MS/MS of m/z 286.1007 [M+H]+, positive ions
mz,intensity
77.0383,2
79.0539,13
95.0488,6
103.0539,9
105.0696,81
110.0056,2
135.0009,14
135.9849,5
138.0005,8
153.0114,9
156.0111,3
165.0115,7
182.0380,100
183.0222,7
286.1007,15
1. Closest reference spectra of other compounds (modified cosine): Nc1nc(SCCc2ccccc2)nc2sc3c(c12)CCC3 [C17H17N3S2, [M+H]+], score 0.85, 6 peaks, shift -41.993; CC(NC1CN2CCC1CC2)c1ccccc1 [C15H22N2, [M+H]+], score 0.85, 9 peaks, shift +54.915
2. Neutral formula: C15H15N3OS
3. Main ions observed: 182.0380 C7H8N3OS+; 135.0009 C6H3N2S+; 105.0696 C8H9+
4. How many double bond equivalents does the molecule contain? 10
5. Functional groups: secondary amine; benzene ring; thiophene; pyrimidine
6. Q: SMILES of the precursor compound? CC(NCc1nc(=O)c2sccc2[nH]1)c1ccccc1
7. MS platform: Orbitrap ID-X
8. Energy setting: merged NCE 15/20/60
